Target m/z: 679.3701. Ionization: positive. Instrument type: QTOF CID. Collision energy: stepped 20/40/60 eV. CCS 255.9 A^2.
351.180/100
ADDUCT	[2M+Na]+
FORMULA	C18H24N4O2
